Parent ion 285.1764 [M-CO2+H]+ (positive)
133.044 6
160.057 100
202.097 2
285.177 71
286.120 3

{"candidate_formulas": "C19H21FN2O2 (+0.8 ppm), C18H26ClFO2 (-4.8 ppm), C12H26F2N4S2 (+6.9 ppm), C14H27F2O4P (-7.8 ppm); 40 CHNOPSFCl formulas within 10 ppm", "formula": "C19H21FN2O2", "fragments": "160.057 C10H7FN+", "smiles": "C1CCCC2CC(C(=O)O)N(Cc3cc(F)cc4cccnc34)C12", "name": "1-[(6-fluoroquinolin-8-yl)methyl]-octahydro-1H-indole-2-carboxylic acid", "instrument": "Bruker timsTOF Pro 2", "collision_energy": "20/40/60 eV combined", "ccs": "160.3"}
